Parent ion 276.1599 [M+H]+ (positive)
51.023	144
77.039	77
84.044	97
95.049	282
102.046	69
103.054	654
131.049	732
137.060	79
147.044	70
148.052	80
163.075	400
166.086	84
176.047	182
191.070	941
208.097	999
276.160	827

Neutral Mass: 275.1521
Formula: C16H21NO3
Fragments: 208.097 C11H14NO3+, 191.070 C11H11O3+, 131.049 C9H7O+
Smiles: COc1ccc(C2CNC(=O)C2)cc1OC1CCCC1
Name: Rolipram
Instrument: Orbitrap ID-X, MSn scans merged into one pseudo-MS2
Collision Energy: stepped or merged NCE 20/30/40/60
